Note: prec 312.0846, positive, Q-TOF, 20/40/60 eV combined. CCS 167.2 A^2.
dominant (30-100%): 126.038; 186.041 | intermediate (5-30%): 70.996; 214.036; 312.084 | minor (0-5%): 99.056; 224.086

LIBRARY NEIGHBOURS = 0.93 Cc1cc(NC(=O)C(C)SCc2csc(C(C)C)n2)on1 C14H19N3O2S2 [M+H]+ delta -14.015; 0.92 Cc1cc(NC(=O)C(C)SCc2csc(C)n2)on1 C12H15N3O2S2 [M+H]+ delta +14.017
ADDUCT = [M+H]+
CANDIDATE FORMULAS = C7H15Cl2N9O (-1.1 ppm), C13H17N3O2S2 (+3.6 ppm), C12H14ClN5O3 (-3.8 ppm), C12H19ClFNO3S (+4.8 ppm), C8H17F4N3OS2 (+7.7 ppm); 61 CHNOPSFCl formulas within 10 ppm
FORMULA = C13H17N3O2S2
NAME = 2-{[(2-ethyl-1,3-thiazol-4-yl)methyl]sulfanyl}-N-(3-methyl-1,2-oxazol-5-yl)propanamide
SMILES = s1cc(CSC(C)C(=O)Nc2cc(C)no2)nc1CC
